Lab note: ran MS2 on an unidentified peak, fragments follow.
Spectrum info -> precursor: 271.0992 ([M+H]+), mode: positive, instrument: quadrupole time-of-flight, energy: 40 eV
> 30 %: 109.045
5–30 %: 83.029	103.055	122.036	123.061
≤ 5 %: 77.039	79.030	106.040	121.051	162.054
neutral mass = 270.0917
diagnostic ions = 109.045 = fluorobenzyl, 77.039 = phenyl
formula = C14H11FN4O
smiles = Fc1ccc(CCc2nc(-c3cnccn3)no2)cc1
